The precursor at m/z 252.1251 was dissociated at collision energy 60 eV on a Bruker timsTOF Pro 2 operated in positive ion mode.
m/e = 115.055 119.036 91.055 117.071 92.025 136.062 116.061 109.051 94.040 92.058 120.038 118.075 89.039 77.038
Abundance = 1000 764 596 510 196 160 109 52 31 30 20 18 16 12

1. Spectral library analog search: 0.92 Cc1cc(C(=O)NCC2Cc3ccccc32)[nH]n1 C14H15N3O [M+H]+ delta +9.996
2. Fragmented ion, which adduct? [M+H]+
3. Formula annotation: C14H13N5
4. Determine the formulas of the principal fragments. 136.062 C5H6N5+; 119.036 C5H3N4+; 117.071 C9H9+; 115.055 C9H7+; 91.055 C7H7+
5. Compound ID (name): N-(2,3-dihydro-1H-inden-1-yl)-7H-purin-6-amine
6. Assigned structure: [nH]1cnc2ncnc(NC3CCc4ccccc43)c12
